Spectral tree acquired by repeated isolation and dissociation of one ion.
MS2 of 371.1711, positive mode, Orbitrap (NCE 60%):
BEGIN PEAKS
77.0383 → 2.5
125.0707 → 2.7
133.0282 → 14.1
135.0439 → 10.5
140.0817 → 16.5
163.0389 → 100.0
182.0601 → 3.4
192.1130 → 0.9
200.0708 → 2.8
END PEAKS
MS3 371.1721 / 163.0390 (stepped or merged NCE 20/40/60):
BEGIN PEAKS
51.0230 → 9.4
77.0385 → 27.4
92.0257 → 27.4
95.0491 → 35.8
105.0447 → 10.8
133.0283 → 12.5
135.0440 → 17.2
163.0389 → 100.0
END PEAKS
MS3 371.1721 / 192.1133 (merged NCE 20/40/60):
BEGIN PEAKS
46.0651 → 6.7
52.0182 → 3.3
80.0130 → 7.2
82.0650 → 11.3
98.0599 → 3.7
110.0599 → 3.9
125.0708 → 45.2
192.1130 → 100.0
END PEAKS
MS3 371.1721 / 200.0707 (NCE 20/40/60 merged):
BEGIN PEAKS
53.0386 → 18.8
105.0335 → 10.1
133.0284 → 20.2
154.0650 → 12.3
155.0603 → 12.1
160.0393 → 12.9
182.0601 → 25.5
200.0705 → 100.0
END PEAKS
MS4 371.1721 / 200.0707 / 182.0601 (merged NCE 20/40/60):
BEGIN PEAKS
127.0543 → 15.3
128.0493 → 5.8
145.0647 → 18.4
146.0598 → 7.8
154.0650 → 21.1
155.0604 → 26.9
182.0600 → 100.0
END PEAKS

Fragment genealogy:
C19H23N4O4+, minus C10H16N4O gives C9H7O3+
C19H23N4O4+, minus C9H9NO3 gives C10H14N3O+
C19H23N4O4+, minus C7H13N3O2 gives C12H10NO2+, minus H2O gives C12H8NO+
Q: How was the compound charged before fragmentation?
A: [M+H]+
Q: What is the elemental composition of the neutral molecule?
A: C19H22N4O4
Q: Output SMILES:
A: O(C)C(=O)c1ccccc1C(=O)N1CCC(Oc2ccc(N(C)C)nn2)C1
